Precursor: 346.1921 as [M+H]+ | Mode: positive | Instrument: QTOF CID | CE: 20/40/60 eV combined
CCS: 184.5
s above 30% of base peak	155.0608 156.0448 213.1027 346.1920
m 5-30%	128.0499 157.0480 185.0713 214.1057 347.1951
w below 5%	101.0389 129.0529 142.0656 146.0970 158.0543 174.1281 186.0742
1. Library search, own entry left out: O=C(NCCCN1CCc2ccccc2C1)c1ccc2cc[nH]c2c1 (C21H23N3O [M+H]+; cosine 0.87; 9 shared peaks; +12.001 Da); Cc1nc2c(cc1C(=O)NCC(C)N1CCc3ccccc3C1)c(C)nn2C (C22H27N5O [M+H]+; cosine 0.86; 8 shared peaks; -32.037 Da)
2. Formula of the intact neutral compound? C22H23N3O
3. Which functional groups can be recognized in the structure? amide, tertiary amine, benzene ring, pyridine
4. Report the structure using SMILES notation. O=C(NCCCN1CCc2ccccc2C1)c1cccc2cccnc12
